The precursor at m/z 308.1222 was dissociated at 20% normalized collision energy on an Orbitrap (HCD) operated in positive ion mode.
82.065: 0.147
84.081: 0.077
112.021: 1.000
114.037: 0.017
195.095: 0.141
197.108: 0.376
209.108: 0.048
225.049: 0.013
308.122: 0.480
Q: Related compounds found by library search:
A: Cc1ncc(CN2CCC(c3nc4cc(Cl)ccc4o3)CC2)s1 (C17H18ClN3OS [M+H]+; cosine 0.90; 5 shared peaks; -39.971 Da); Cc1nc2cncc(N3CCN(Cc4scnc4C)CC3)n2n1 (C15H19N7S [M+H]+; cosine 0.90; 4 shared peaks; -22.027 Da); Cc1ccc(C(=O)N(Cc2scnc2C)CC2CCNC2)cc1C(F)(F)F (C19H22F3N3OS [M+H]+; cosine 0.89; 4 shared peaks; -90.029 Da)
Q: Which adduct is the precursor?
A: [M+H]+
Q: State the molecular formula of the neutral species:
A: C15H18FN3OS
Q: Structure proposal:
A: Cc1ncsc1CN1CCC(COc2ccc(F)cn2)C1
Q: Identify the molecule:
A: 5-fluoro-2-({1-[(4-methyl-1,3-thiazol-5-yl)methyl]pyrrolidin-3-yl}methoxy)pyridine
